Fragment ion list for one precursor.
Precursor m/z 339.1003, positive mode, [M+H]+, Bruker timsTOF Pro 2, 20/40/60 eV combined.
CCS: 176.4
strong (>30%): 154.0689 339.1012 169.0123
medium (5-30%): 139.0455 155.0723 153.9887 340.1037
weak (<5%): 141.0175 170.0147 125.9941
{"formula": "C16H19FN2OS2", "smiles": "CCc1nc(CCNC(=O)c2c(F)cccc2SC)sc1C"}
